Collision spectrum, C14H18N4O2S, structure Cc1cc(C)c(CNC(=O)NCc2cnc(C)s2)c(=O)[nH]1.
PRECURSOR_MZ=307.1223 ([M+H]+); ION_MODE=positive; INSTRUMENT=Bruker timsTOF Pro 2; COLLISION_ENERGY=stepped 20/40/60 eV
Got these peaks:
{"peaks": [[93.0579,9,"C6H7N+"],[100.0218,4,"C4H6NS+"],[108.0811,15,"C7H10N+"],[129.0486,10,"C5H9N2S+"],[136.0763,100,"C8H10NO+"],[153.1030,2,"C8H13N2O+"],[179.0820,10,"C9H11N2O2+"]]}
Ion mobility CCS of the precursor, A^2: 170.1
